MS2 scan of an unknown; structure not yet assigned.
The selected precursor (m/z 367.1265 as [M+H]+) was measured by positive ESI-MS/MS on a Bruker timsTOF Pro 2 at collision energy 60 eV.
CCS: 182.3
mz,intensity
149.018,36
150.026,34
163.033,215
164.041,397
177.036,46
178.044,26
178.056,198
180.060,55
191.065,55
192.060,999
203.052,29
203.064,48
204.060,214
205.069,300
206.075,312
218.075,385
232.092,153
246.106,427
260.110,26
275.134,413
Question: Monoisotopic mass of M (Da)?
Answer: 366.1184
Question: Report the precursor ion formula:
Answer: C16H23N4O2S2+
Question: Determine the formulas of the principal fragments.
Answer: 275.134 C14H19N4S+; 246.106 C13H16N3S+; 218.075 C11H12N3S+; 192.060 C9H10N3S+; 164.041 C8H8N2S+
Question: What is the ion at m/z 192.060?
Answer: C9H10N3S+
Question: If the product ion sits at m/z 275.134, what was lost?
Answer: C2H4O2S
Question: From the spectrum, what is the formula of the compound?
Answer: C16H22N4O2S2
Question: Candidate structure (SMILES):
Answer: CCc1cc2c(N3CCC(N4CCCS4(=O)=O)CC3)ncnc2s1
